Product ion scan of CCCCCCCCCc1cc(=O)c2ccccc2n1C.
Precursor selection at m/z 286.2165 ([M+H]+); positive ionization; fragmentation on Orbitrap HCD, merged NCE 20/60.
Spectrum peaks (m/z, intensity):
dominant	286.2169, 173.0839
intermediate	186.0918, 132.0571
minor	159.0681, 158.0602
